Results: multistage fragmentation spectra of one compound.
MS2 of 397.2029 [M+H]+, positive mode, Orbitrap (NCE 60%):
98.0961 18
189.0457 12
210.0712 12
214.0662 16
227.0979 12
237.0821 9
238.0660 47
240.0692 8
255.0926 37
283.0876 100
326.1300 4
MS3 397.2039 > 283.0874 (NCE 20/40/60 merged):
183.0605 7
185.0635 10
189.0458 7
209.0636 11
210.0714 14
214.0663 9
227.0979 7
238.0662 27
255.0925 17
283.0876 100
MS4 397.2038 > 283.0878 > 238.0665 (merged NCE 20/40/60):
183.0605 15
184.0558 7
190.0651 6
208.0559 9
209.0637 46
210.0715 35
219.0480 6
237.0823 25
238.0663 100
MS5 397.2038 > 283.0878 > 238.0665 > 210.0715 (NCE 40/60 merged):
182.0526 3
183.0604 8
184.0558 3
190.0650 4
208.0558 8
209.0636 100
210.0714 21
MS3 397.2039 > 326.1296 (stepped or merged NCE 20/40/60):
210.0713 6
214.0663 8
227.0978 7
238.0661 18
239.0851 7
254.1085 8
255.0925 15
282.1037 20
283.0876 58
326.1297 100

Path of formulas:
C22H26FN4O2+ -(C6H14N2)-> C16H12FN2O2+ -(CH3NO)-> C15H9FNO+ -(CO)-> C14H9FN+
C22H26FN4O2+ -(C4H9N)-> C18H17FN3O2+
formula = C22H25FN4O2
name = Toceranib
smiles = Cc1[nH]c(C=C2C(=O)Nc3ccc(F)cc32)c(C)c1C(=O)NCCN1CCCC1
